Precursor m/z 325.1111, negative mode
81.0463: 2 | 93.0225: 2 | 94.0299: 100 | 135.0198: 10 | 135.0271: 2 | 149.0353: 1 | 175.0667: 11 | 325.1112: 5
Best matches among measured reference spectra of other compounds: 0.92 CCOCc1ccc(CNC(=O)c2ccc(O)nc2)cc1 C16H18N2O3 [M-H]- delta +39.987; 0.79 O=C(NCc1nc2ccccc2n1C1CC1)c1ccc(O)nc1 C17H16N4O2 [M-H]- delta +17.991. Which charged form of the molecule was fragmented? [M-H]-. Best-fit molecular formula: C17H15FN4O2. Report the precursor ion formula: C17H14FN4O2-. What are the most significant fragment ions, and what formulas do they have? 175.0667 C10H8FN2-, 135.0198 C6H3N2O2-, 94.0299 C5H4NO-. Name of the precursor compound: N-{[5-fluoro-2-(2-methyl-1H-imidazol-1-yl)phenyl]methyl}-6-hydroxypyridine-3-carboxamide. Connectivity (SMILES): Cc1nccn1-c1ccc(F)cc1CNC(=O)c1ccc(O)nc1. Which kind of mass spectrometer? Bruker timsTOF Pro 2. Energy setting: 40 eV. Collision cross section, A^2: 183.9.
